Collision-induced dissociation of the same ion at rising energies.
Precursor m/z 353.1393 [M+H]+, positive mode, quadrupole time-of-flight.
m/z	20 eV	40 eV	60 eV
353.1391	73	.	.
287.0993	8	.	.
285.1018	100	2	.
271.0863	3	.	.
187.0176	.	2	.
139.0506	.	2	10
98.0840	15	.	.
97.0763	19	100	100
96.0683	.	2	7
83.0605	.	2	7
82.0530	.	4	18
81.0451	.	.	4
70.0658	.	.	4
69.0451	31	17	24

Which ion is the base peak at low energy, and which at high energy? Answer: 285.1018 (C11H17N4O3S+) and 97.0763 (C5H9N2+), respectively.
Q: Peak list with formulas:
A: 285.1018 C11H17N4O3S+; 98.0840 C5H10N2+; 97.0763 C5H9N2+; 82.0530 C4H6N2+; 69.0451 C3H5N2+
Q: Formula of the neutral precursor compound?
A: C14H20N6O3S
Q: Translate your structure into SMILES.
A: CN1CCN(S(=O)(=O)c2cc(C(N)=O)n(C)c2)CC1c1ncc[nH]1
Q: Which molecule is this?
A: 4-{[3-(1H-imidazol-2-yl)-4-methylpiperazin-1-yl]sulfonyl}-1-methyl-1H-pyrrole-2-carboxamide
